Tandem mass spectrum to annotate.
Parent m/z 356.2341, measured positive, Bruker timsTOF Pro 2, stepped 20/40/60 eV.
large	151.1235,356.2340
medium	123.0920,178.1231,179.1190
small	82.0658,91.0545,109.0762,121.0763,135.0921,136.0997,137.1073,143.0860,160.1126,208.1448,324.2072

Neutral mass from [M+H]+: 356.2341 - 1.0073 = 355.2268 Da.
Elemental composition C21H29N3O2 (+2.4 ppm, RDBE 9), picked from 31 formulas within 10 ppm.
Breaking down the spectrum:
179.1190 C10H15N2O+, loss of C11H15NO
178.1231 C11H16NO+, loss of C10H14N2O
160.1126 C11H14N+, loss of C10H16N2O2
151.1235 C9H15N2+, loss of C12H15NO2
136.0997 C8H12N2+, loss of C13H18NO2
123.0920 C7H11N2+, loss of C14H19NO2
91.0545 C7H7+, loss of C14H23N3O2
Cleaved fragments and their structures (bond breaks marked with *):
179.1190 *C(=O)Cc1c(CC)nn(C)c1CC
178.1231 *N1CCC(CO)(c2ccccc2)C1
160.1126 *CC1(c2ccccc2)CCN(*)C1
151.1235 *Cc1c(CC)nn(C)c1CC
Candidate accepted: CCc1nn(C)c(CC)c1CC(=O)N1CCC(CO)(c2ccccc2)C1, C21H29N3O2.
